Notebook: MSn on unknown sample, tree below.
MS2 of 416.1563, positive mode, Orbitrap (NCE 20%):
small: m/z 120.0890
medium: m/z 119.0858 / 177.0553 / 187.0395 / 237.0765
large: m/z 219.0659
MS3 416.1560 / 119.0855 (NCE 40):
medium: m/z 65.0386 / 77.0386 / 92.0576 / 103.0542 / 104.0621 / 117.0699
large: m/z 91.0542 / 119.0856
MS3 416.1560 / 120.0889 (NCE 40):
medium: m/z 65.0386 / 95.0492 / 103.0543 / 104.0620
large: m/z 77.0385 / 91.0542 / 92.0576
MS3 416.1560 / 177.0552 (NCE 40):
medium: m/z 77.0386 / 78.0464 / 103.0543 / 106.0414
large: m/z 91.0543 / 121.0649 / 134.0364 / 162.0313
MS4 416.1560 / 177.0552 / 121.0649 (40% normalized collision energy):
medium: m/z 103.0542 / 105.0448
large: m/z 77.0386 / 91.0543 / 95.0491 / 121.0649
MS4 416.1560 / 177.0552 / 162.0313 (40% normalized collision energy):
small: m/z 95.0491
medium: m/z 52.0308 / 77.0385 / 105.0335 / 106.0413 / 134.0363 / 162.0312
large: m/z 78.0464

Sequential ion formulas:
C18H26NO10+, minus C9H15NO10 gives C9H11+
C18H26NO10+, minus C8H17NO7 gives C10H9O3+, minus C2O2 gives C8H9O+
C18H26NO10+, minus C8H17NO7 gives C10H9O3+, minus CH3 gives C9H6O3+
1. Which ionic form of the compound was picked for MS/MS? [M+NH4]+
2. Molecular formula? C18H22O10
3. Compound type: Organooxygen compounds / Carbohydrates and carbohydrate conjugates
4. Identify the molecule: Cnidioside B
5. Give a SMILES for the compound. COc1c(OC2OC(CO)C(O)C(O)C2O)c(CCC(=O)O)cc2ccoc12
